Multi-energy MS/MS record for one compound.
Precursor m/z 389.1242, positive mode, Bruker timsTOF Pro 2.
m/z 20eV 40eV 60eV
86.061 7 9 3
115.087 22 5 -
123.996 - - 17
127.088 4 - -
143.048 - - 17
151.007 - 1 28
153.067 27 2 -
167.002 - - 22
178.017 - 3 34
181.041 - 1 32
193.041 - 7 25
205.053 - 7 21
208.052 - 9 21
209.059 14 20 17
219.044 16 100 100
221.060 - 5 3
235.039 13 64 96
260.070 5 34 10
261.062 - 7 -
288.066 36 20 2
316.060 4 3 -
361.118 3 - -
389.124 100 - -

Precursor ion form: [M+H]+. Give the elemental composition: C16H17ClN8O2. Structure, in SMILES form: Cc1nc(-c2ccc(NC(=O)c3cn(CC(=O)N(C)C)nn3)cc2Cl)n[nH]1.
